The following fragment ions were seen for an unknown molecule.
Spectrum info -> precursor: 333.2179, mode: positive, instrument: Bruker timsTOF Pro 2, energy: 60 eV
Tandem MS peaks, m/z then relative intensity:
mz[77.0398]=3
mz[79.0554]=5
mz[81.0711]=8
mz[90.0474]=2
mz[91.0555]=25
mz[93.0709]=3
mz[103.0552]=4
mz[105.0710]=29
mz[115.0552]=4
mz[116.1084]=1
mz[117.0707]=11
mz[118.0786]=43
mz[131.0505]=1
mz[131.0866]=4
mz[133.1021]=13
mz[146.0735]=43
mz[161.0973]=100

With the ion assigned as [M+H]+, the free molecule has mass 333.2179 - 1.0073 = 332.2106.
19 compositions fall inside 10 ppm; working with C19H28N2O3 (+1.9 ppm; RDBE 7).
Fragment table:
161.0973 C11H13O+, loss of C8H16N2O2
146.0735 C10H10O+, loss of C9H19N2O2
133.1021 C10H13+, loss of C9H16N2O3
118.0786 C9H10+, loss of C10H19N2O3
117.0707 C9H9+, loss of C10H20N2O3
Candidate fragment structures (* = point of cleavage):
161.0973 *C(=O)c1ccc(C(C)(C)C)cc1
133.1021 *c1ccc(C(C)(C)C)cc1
We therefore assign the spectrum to N(CC(=O)NC1CCCC1CO)C(=O)c1ccc(C(C)(C)C)cc1, a compound of formula C19H28N2O3.
